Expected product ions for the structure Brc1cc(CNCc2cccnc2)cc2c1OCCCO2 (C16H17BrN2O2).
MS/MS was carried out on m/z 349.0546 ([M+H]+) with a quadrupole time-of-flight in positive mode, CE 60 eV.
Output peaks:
tall (> 30 %) at m/z 93.058 94.065 212.955.
medium (5–30 %) at m/z 77.039 78.047 80.050 122.036 133.065 154.950 200.955.
Collision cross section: 175.2
